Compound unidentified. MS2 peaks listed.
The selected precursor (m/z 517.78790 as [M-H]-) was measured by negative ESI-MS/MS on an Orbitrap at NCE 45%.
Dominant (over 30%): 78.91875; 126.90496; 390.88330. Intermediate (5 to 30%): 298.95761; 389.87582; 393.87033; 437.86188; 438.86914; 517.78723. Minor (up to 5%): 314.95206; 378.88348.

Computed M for [M-H]-: 517.78790 + 1.0073 = 518.7952
The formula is C15H8Br2INO2 (-2.8 ppm, RDBE 11).
Top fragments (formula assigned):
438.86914 C15H7BrINO2-, loss of a bromine radical (Br)
437.86188 C15H6BrINO2-, loss of hydrogen bromide (BrH)
393.87033 C14H6BrIN-, loss of CHBrO2
390.88330 C15H7Br2NO2-, loss of an iodine radical (I)
389.87582 C15H6Br2NO2-, loss of hydrogen iodide (HI)
126.90496 I-, loss of C15H7Br2NO2; iodide
78.91875 Br-, loss of C15H7BrINO2; bromide
Explained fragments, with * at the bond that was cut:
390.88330 *c1ccc2c(c1)C(=Cc1cc(Br)c(O)c(Br)c1)C(=O)N2
389.87582 *c1ccc2c(c1)C(=Cc1cc(Br)c(O)c(Br)c1)C(=O)N2
All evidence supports C15H8Br2INO2 with the connectivity O=C1Nc2ccc(I)cc2C1=Cc1cc(Br)c(O)c(Br)c1.
